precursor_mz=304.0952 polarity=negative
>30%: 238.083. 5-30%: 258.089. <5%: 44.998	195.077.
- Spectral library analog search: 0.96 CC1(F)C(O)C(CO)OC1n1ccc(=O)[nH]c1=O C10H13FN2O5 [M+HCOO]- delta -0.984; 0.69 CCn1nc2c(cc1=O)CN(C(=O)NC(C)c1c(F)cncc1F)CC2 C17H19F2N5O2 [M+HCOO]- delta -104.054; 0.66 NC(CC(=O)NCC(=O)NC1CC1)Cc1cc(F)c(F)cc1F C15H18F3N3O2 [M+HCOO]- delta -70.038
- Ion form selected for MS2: [M+HCOO]-
- Formulas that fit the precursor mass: C10H14FN3O4 (+0.6 ppm), C10H20ClF2NS (-1.2 ppm), C7H19Cl2N5O (+1.3 ppm), C8H16F3N3OS (+1.5 ppm), C12H18ClNO3 (-2.0 ppm); 9 CHNOPSFCl formulas within 5 ppm
- Which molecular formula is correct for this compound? C10H14FN3O4
- Major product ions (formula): 258.089 C10H13FN3O4-, 238.083 C10H12N3O4-
- Chemical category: Nucleosides, nucleotides, and analogues > Pyrimidine nucleosides > Pyrimidine 2-deoxyribonucleosides
- SMILES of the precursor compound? CC1(F)C(O)C(CO)OC1n1ccc(N)nc1=O
- Which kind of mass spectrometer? Orbitrap ID-X
- Collision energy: NCE 15
